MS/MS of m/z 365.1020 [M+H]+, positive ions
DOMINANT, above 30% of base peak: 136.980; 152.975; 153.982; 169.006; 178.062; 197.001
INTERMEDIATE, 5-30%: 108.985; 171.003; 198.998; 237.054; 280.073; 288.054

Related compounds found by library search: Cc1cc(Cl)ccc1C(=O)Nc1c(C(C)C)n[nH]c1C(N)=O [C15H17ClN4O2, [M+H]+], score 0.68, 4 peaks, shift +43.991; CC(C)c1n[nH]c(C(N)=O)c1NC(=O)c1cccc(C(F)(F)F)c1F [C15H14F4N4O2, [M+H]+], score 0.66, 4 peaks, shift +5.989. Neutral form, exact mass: 364.0938. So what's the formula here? C16H17ClN4O4. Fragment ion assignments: 288.054 C14H11ClN3O2+; 197.001 C9H6ClO3+; 169.006 C8H6ClO2+; 152.975 C7H2ClO2+; 136.980 C7H2ClO+. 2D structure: COC(=O)c1ccc(Cl)c(C(=O)Nc2c(C(C)C)n[nH]c2C(N)=O)c1. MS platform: Bruker timsTOF Pro 2. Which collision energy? 60 eV. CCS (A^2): 185.0.
